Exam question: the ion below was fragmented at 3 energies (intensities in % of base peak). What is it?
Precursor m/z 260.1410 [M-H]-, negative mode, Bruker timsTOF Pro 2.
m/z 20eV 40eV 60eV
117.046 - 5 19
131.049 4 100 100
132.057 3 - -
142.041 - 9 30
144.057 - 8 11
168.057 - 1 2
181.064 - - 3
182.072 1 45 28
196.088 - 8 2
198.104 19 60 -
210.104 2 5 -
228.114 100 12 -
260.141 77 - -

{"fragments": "228.114 C13H14N3O-, 198.104 C12H12N3-, 182.072 C11H8N3-, 144.057 C8H6N3-, 117.046 C7H5N2-", "formula": "C14H19N3O2", "smiles": "O1CCC(CNc2nc3ccccc3[nH]2)(OC)CC1"}
